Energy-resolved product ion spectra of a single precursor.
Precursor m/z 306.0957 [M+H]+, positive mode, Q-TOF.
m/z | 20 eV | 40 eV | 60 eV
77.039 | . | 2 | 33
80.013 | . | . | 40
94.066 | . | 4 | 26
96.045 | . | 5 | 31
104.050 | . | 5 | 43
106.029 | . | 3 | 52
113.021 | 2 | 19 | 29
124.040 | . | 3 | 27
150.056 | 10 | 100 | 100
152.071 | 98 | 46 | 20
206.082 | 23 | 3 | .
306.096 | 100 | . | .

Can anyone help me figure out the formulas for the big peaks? 124.040 C6H6NO2+; 113.021 C3H4F3O+; 106.029 C6H4NO+; 104.050 C7H6N+; 96.045 C5H6NO+; 94.066 C6H8N+; 80.013 C4H2NO+; 77.039 C6H5+. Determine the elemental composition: C13H14F3NO4. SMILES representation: O=C(CCOCC(F)(F)F)Nc1ccc2c(c1)OCCO2.
